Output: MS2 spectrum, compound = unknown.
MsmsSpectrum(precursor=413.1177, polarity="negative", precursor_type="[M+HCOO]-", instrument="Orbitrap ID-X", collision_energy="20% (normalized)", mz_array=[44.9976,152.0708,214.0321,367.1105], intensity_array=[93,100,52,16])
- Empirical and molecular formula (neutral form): C20H20N2O3S
- Inferred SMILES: COc1cc(NC(=O)NCc2ccccc2-c2ccsc2)cc(OC)c1
